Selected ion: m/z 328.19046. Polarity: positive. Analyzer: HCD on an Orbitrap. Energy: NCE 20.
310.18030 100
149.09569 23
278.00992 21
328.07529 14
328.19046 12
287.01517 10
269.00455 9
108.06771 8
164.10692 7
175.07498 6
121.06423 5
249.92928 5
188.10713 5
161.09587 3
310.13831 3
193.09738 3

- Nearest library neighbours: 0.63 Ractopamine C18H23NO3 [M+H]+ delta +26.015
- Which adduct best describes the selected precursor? [M+H-H2O]+
- Candidate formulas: C20H27NO4 (-0.8 ppm), C14H28N5O3P (+2.2 ppm), C21H28FNS (+3.2 ppm), C15H30F3NO2S (-3.4 ppm), C17H28FNO5 (-4.1 ppm); 17 CHNOPSFCl formulas within 5 ppm
- Assigned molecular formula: C20H27NO4
- What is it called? 2-{[2-hydroxy-2-(4-methoxyphenyl)-1-methylethyl]amino}-1-(4-methoxyphenyl)-1-propanol
- Structure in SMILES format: COc1ccc(C(O)C(C)NC(C)C(O)c2ccc(OC)cc2)cc1
